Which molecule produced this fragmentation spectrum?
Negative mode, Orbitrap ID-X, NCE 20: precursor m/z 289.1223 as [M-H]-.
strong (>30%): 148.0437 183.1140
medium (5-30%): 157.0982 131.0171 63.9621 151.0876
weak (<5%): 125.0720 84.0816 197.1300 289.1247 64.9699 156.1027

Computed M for [M-H]-: 289.1223 + 1.0073 = 290.1296
Mass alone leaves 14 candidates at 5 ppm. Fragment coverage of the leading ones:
C12H22N2O4S -1.6 ppm, 100%
C10H16F2N6O2 -2.4 ppm, 93%
C11H20FN4O2P -4.2 ppm, 44%
m/z 63.9621 fits C12H22N2O4S (as O2S-) and rules out C10H16F2N6O2.
Scoring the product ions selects C12H22N2O4S (mass error -1.6 ppm, RDBE 3).
Identify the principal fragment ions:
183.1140 C9H15N2O2-, loss of C3H6O2S
157.0982 C7H13N2O2-, loss of C5H8O2S
148.0437 C5H10NO2S-, loss of C7H11NO2
131.0171 C5H7O2S-, loss of C7H14N2O2
63.9621 O2S-, loss of C12H21N2O2
The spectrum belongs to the C12H22N2O4S compound COC1(CNC(=O)N2CCS(=O)(=O)CC2C)CCC1.
